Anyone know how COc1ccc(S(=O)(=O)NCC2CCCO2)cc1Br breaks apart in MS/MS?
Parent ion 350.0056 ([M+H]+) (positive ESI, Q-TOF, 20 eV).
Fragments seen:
84.0808=1.00 [C5H10N+]
85.0647=0.22 [C5H9O+]
164.0378=0.20 [C5H10NO3S+]
248.9226=0.48 [C7H6BrO3S+]
265.9492=0.18 [C7H9BrNO3S+]
350.0048=0.27 [C12H17BrNO4S+]
